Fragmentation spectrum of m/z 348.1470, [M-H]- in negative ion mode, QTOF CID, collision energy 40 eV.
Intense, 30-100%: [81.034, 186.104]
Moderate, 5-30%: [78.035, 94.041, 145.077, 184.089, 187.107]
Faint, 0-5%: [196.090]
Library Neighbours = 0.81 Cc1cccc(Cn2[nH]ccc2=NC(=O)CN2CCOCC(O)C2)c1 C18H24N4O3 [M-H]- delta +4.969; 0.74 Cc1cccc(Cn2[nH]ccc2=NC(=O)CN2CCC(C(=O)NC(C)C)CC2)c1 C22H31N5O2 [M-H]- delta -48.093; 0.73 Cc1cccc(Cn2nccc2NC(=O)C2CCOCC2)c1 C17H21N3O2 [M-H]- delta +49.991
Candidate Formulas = C19H19N5O2 (+1.2 ppm), C11H20F5N5O2 (+1.6 ppm), C18H23NO6 (+5.0 ppm), C13H21F2N5O4 (-5.4 ppm), C16H29ClNO3P (-8.8 ppm); 54 CHNOPSFCl formulas within 10 ppm
Formula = C19H19N5O2
Groups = amide; benzene ring; pyridine; pyrazole
Smiles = c1(CNC(=O)C(=O)Nc2ccnn2Cc2cccc(C)c2)cccnc1
